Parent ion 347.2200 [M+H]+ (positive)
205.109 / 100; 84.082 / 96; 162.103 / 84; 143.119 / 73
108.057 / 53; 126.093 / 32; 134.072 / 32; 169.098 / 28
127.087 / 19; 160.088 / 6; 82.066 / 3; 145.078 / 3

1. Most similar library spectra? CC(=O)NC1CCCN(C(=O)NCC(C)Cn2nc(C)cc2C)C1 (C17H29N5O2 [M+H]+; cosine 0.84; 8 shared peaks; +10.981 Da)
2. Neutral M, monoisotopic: 346.2117
3. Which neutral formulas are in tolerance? C17H26N6O2 (+2.9 ppm), C21H30O4 (-4.9 ppm), C12H26F4N6O (+6.6 ppm), C14H27F5N4 (-8.3 ppm); 28 CHNOPSFCl formulas within 10 ppm
4. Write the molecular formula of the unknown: C17H26N6O2
5. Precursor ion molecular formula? C17H27N6O2+
6. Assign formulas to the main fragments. 205.109 C10H13N4O+, 169.098 C8H13N2O2+, 162.103 C9H12N3+, 143.119 C7H15N2O+, 134.072 C7H8N3+, 126.093 C7H12NO+, 108.057 C5H6N3+, 84.082 C5H10N+
7. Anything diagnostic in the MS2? 84.082 = tetrahydropyridinium (piperidine type)
8. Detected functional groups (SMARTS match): amide, urea, piperidine, pyrimidine
9. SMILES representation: CC(=O)NC1CCCN(C(=O)NC2CCN(c3ncccn3)CC2)C1
10. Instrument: Bruker timsTOF Pro 2
11. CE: 40 eV
12. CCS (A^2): 177.0
